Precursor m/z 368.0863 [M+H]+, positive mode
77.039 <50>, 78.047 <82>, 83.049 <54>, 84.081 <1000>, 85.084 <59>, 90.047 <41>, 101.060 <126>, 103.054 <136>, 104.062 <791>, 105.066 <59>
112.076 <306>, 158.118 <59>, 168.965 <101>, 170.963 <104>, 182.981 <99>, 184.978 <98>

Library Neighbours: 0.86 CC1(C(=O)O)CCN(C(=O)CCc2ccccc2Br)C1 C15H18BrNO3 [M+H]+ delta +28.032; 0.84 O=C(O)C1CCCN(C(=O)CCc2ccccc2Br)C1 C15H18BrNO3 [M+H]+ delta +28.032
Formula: C17H22BrNO3
Fragments: 182.981 C8H8Br+, 168.965 C7H6Br+, 158.118 C8H16NO2+, 112.076 C6H10NO+, 104.062 C8H8+, 101.060 C5H9O2+, 84.081 C5H10N+, 78.047 C6H6+
Diagnostic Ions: 84.081 = tetrahydropyridinium (piperidine type); 77.039 = phenyl
Groups: ester; amide; benzene ring; piperidine; aryl bromide
Smiles: CCOC(=O)C1CCCN(C(=O)CCc2cccc(Br)c2)C1
Name: ethyl 1-[3-(3-bromophenyl)propanoyl]piperidine-3-carboxylate
Instrument: Bruker timsTOF Pro 2
Collision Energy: 60 eV
Ccs: 169.5
